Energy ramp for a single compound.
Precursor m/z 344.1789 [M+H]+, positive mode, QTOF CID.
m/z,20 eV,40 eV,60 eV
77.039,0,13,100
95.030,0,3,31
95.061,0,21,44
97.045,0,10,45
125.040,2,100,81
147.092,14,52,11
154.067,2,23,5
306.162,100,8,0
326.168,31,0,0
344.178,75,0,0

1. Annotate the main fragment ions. 326.168 C16H22F2N3O2+, 154.067 C5H10F2NO2+, 147.092 C9H11N2+, 125.040 C7H6FO+, 97.045 C6H6F+, 95.061 C5H7N2+, 95.030 C6H4F+
2. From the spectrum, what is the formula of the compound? C16H23F2N3O3
3. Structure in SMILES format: Cn1cc(C2CN(C(=O)C(F)(F)C3(O)CCCC3)CC2CO)cn1
